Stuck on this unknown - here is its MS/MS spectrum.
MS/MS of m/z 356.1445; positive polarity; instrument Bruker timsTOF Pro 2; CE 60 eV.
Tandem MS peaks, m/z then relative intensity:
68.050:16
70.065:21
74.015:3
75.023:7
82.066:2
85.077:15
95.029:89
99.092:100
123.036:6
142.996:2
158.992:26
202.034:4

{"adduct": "[M+H]+", "formula": "C16H22FN3O3S", "smiles": "O=C(NC1CCC1)N1CCCN(S(=O)(=O)c2ccc(F)cc2)CC1", "name": "N-cyclobutyl-4-(4-fluorobenzenesulfonyl)-1,4-diazepane-1-carboxamide"}
